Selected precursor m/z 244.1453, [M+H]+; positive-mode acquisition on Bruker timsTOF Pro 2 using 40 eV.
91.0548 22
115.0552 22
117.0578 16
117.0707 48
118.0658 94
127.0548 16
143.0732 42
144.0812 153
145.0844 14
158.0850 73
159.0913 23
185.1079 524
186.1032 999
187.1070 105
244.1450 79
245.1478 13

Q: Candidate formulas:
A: C6H19ClFN7 (+2.4 ppm), C14H17N3O (+3.5 ppm), C13H22ClNO (-4.0 ppm), C9H17F4N3 (+8.9 ppm); 8 CHNOPSFCl formulas within 10 ppm
Q: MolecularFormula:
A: C14H17N3O
Q: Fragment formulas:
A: 186.1032 C11H12N3+, 185.1079 C12H13N2+, 144.0812 C10H10N+
Q: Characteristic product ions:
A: 91.0548 = benzyl/tropylium
Q: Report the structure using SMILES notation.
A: c1cc(C(C)NC(C)=O)ccc1-n1ccnc1C
